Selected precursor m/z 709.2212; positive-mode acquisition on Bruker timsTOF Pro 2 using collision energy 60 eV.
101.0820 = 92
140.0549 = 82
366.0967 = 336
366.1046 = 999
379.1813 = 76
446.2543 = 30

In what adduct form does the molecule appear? [2M+Na]+. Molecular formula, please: C15H16F3N3O3.
